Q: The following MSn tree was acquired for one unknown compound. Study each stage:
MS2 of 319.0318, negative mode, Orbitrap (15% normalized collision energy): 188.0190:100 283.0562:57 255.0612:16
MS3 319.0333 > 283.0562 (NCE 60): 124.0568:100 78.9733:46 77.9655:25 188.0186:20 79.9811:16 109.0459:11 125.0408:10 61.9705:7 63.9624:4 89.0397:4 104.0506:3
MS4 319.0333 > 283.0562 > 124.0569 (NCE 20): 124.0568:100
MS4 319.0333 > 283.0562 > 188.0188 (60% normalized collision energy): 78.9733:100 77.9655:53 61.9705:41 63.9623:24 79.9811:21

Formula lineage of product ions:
C12H13ClFN2O3S- -(ClH)-> C12H12FN2O3S- -(C5H5NO)-> C7H7FNO2S-
Adduct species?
[M+Cl]-
Neutral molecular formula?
C12H13FN2O3S
Annotation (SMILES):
Cc1c(F)cccc1S(=O)(=O)NCCc1cnoc1
